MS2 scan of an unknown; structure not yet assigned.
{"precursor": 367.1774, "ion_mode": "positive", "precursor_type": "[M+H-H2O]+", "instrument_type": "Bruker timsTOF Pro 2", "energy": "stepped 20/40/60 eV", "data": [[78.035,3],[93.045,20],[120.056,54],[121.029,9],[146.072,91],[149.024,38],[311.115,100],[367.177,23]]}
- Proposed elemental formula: C20H24N4O4
- Functional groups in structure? amide, benzene ring
- Tentative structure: Cc1nn(C)c(=O)c(C(=O)Nc2ccc(C(=O)NC3CCOCC3)cc2)c1C
